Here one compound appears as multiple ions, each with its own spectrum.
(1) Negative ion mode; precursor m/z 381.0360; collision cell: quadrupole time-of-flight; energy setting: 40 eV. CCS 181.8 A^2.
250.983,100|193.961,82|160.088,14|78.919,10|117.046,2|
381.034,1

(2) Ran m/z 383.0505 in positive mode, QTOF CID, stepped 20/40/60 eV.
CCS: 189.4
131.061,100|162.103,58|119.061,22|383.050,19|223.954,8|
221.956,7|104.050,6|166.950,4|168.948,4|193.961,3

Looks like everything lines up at 382.0433 from 381.0360 as [M-H]-, 382.0432 from 383.0505 as [M+H]+ neutral.
{"formula": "C18H15BrN4O", "fragments": "from the [M+H]+ precursor, 221.956 C9H5BrNO+, 193.961 C8H5BrN+, 162.103 C9H12N3+, 131.061 C8H7N2+, 119.061 C7H7N2+", "smiles": "CN(Cc1nc2ccccc2[nH]1)C(=O)c1cc2cc(Br)ccc2[nH]1"}
